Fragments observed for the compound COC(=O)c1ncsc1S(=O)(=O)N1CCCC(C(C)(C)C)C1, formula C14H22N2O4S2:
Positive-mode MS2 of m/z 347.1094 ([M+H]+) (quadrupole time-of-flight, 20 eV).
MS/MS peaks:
- low abundance (up to 5%): 154.1231, 124.1128 [C8H14N+], 83.0866 [C6H11+], 190.9589 [C4H3N2O3S2+]
- less abundant (5 to 30%): 139.1364 [C9H17N+], 125.1330 [C9H17+]
- abundant (over 30%): 315.0837 [C13H19N2O3S2+], 259.0212 [C9H11N2O3S2+], 347.1104 [C14H23N2O4S2+]
Collision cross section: 173.7
